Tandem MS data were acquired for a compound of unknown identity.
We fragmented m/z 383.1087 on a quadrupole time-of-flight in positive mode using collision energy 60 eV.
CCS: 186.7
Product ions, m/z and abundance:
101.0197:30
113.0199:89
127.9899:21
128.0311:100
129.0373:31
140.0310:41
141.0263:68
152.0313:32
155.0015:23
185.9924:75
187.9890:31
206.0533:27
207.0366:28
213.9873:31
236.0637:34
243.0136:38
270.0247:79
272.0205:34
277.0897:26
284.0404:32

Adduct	[M+H]+
Formula	C17H17ClF2N4O2
Rdbe	10
Smiles	c1nn(-c2ccc(F)cc2F)c(=O)c(Cl)c1N1CCN(C(C)C)C(=O)C1
